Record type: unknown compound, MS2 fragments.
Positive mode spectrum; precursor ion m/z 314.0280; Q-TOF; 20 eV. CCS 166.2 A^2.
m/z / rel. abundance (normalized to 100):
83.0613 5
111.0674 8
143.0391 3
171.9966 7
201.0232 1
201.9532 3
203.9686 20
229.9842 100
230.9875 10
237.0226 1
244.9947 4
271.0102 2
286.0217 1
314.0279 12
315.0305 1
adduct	[M+H]+
neutral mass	313.0200
precursor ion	C11H10ClFN5OS+
formula	C11H9ClFN5OS
groups	thioether; benzene ring; aryl fluoride; aryl chloride
smiles	CC(Sc1nc2cc(F)cc(Cl)c2o1)c1nnnn1C
